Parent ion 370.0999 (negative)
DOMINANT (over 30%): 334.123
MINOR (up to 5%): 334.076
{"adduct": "[M+Cl]-", "candidate_formulas": "C16H21N3O3S (+0.4 ppm), C19H17F4N (+2.3 ppm), C9H15F6N7 (+3.5 ppm), C13H19F2N3O5 (+3.6 ppm); 30 CHNOPSFCl formulas within 5 ppm", "formula": "C16H21N3O3S", "fragments": "334.123 C16H20N3O3S-", "neutral_losses": "ClH (hydrogen chloride) to 334.123", "groups": "sulfonamide; benzene ring; pyrazole", "smiles": "Cc1cccc(CS(=O)(=O)Nc2cnn(C3CCOCC3)c2)c1", "instrument": "Orbitrap ID-X", "collision_energy": "NCE 20"}
